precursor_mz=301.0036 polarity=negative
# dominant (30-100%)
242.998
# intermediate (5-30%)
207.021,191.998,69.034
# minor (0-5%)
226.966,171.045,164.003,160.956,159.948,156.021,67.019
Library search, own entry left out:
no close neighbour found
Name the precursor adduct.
[M-H]-
Mass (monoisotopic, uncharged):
302.0113
Give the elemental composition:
C13H12Cl2O4
Name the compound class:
Benzene and substituted derivatives / Phenoxyacetic acid derivatives
Give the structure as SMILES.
C(=O)(O)COc1ccc(C(=O)C(=C)CC)c(Cl)c1Cl
State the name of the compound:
Ethacrynic acid
Instrument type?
Orbitrap ID-X, MSn scans merged into one pseudo-MS2
Collision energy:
merged NCE 15/20/40/60
